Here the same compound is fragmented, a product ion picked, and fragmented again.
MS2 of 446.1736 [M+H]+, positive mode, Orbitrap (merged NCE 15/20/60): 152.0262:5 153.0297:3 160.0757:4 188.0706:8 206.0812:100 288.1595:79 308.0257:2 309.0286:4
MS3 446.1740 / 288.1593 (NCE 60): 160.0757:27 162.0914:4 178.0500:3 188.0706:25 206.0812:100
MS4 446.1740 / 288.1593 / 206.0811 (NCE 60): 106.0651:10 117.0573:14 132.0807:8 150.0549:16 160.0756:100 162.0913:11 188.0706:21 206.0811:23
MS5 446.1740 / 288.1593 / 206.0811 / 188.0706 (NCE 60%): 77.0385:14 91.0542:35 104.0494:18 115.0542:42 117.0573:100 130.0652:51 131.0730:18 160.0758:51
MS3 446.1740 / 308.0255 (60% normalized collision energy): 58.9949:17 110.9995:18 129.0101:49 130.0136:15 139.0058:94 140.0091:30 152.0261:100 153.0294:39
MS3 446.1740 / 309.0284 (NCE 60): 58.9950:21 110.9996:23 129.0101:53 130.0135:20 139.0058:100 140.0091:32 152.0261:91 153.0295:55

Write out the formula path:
C24H29ClNO5+, minus C7H7ClO2 gives C17H22NO3+, minus C6H10 gives C11H12NO3+, minus H2O gives C11H10NO2+
What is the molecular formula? C24H28ClNO5
Structure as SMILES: COc1cc(C2C(C(=O)OC3CCCCC3)=C(C)NC3=C2C(=O)CCC3)cc(Cl)c1O
